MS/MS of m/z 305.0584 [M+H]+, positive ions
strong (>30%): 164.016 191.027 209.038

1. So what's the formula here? C14H12N2O4S
2. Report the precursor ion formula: C14H13N2O4S+
3. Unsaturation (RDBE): 10
4. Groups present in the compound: ester, methoxy, benzene ring, thiazole, pyrimidine
5. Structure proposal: CCOC(=O)c1cnc2sc3cc(OC)ccc3n2c1=O
6. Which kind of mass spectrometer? Orbitrap ID-X
7. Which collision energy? NCE 60
